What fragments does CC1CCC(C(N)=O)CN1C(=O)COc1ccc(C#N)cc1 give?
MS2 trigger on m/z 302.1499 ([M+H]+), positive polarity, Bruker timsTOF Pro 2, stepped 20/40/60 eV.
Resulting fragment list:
(77.0388;0.07); (79.0544;0.08); (81.0701;0.19); (82.0673;0.06); (91.0545;0.04); (96.0808;0.09); (98.0967;0.16); (102.0340;0.37); (104.0496;0.09); (108.0812;0.32); (109.0651;0.05); (126.0916;0.09); (130.0407;0.06); (132.0446;0.19); (138.0918;0.05); (166.0866;1.00); (229.1333;0.09); (257.1289;0.39); (285.1238;0.32); (302.1502;0.25)
